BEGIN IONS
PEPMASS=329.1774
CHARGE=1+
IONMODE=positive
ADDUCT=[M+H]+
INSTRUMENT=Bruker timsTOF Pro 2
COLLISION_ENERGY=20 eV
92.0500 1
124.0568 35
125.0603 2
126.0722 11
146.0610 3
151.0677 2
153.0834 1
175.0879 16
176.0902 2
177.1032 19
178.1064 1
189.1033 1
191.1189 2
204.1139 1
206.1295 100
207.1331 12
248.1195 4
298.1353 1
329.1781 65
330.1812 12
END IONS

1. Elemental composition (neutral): C18H21FN4O
2. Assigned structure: CC(NCC1CC(=O)N(C)C1c1cccnc1)c1cncc(F)c1
